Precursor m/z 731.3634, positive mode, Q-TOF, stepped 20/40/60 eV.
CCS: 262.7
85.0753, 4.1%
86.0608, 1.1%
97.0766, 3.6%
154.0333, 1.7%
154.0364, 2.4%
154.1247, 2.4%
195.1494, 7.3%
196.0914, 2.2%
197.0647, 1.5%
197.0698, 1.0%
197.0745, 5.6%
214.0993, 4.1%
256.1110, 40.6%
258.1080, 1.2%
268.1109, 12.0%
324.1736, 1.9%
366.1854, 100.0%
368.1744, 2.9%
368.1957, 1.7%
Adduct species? [2M+H]+. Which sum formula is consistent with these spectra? C18H27N3O3S. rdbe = 7. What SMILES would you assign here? CCCc1ncc(C(=O)N2CCN(C(C)=O)C3(CCOCC3)CC2)s1.
